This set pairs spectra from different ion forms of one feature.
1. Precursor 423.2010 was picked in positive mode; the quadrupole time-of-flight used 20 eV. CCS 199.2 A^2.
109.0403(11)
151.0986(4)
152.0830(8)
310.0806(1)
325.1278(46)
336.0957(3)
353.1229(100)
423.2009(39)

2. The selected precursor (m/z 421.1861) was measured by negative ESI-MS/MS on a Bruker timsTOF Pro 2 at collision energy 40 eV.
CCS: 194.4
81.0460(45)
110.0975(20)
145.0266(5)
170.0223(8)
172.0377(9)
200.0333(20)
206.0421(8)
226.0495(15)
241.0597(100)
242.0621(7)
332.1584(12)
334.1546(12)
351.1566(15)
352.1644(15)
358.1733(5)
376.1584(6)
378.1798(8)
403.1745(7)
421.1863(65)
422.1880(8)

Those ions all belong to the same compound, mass 422.1937 from 423.2010 as [M+H]+, 422.1934 from 421.1861 as [M-H]-.
FORMULA: C21H25F3N4O2
FRAGMENTS: from the [M-H]- precursor, 352.1644 C18H21F3N3O-; 241.0597 C11H8F3N2O-; 226.0495 C11H7F3NO-; 200.0333 C9H5F3NO-; 81.0460 C4H5N2-
SMILES: CCC(CC)n1nc(C)cc1C(=O)N1CCNC(=O)C1c1ccc(C(F)(F)F)cc1
